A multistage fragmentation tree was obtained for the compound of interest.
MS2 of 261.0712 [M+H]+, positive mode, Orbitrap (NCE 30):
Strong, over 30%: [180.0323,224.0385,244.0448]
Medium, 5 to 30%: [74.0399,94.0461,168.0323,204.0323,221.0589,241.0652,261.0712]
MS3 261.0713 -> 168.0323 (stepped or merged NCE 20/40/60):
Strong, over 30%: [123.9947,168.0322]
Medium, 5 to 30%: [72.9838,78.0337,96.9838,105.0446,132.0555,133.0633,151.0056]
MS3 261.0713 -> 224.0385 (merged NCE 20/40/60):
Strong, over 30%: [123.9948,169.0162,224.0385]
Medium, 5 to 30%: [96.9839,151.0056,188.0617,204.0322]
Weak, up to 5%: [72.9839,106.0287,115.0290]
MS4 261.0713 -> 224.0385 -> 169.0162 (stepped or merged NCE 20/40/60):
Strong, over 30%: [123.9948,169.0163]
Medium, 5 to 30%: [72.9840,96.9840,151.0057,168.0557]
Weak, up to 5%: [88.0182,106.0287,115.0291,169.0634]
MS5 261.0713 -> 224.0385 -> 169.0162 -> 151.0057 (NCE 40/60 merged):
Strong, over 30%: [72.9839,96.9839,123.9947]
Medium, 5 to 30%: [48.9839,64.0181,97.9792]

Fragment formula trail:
C10H12ClF2N4+ -(C3H5F2N)-> C7H7ClN3+
C10H12ClF2N4+ -(FH4N)-> C10H8ClFN3+
Molecular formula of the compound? C10H11ClF2N4. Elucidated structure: Cc1nc(NCC(F)(F)CN)c(Cl)cc1C#N.
